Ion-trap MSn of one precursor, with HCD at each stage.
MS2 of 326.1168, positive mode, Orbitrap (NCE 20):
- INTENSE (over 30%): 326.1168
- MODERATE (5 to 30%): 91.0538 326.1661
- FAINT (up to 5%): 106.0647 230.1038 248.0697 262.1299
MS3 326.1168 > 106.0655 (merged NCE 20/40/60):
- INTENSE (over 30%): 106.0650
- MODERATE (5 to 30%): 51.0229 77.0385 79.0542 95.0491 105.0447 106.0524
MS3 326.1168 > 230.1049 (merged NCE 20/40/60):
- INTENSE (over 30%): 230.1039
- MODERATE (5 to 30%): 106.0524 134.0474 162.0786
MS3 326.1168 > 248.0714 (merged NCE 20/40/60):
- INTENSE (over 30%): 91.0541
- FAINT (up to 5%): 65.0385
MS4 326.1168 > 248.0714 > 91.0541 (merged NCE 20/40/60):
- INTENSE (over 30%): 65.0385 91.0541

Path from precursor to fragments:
C17H17ClN5+ -(C10H9ClN4)-> C7H8N+
C17H17ClN5+ -(C6H6)-> C11H11ClN5+ -(C4H4ClN5)-> C7H7+
- Which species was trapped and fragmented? [M+H]+
- Chemical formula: C17H16ClN5
- Candidate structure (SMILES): Clc1nc(NCc2ccccc2)nc(NCc2ccccc2)n1
